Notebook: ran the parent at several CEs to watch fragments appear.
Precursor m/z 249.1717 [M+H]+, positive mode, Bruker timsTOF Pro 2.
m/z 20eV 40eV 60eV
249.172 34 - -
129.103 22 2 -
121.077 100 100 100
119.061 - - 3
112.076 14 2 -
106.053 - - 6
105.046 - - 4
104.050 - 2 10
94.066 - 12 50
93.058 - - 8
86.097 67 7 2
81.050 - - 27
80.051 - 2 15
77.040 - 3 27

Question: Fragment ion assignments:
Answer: 129.103 C6H13N2O+; 121.077 C7H9N2+; 112.076 C6H10NO+; 94.066 C6H8N+; 86.097 C5H12N+; 80.051 C5H6N+
Question: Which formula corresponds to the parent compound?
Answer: C13H20N4O
Question: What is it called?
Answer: 2-methyl-N-(4,5,6,7-tetrahydro-1H-indazol-6-yl)pyrrolidine-1-carboxamide
Question: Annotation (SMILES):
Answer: CC1CCCN1C(=O)NC1CCc2cn[nH]c2C1
